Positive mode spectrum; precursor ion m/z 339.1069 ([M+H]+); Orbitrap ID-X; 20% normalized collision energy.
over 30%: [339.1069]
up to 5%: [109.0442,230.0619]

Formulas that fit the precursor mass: C9H19Cl2F3N6 (-1.2 ppm), C18H15FN4S (-1.5 ppm), C15H13F3N4O2 (+1.7 ppm); 41 CHNOPSFCl formulas within 5 ppm
What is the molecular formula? C18H15FN4S
Major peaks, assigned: 230.0619 C11H10N4S+; 109.0442 C7H6F+
Double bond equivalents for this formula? 13
2D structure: Cn1c(SCc2ccc(F)cc2)nnc1-c1c[nH]c2ccccc12
